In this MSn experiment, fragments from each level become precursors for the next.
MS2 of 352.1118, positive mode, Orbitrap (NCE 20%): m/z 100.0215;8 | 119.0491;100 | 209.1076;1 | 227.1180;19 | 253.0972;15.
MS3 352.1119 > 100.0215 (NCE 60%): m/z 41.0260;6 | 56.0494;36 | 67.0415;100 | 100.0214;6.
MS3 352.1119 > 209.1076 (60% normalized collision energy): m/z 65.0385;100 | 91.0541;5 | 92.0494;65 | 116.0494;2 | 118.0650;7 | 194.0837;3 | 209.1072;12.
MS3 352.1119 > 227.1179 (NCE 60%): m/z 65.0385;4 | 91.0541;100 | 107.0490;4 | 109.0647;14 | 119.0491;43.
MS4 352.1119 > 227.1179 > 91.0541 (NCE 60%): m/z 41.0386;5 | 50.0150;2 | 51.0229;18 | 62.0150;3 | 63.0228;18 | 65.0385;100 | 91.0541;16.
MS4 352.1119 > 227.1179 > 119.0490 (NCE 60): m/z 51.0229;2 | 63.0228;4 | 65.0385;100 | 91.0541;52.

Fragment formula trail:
C19H18N3O2S+ -(C15H12N2O2)-> C4H6NS+
C19H18N3O2S+ -(C5H5NO2S)-> C14H13N2+
C19H18N3O2S+ -(C5H3NOS)-> C14H15N2O+ -(C7H8N2O)-> C7H7+
C19H18N3O2S+ -(C5H3NOS)-> C14H15N2O+ -(C6H8N2)-> C8H7O+
- Fragmented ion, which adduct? [M+H]+
- Deduce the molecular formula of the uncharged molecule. C19H17N3O2S
- Report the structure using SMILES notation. Cc1ccccc1C(=O)Nc1ccccc1NC(=O)Nc1cccs1
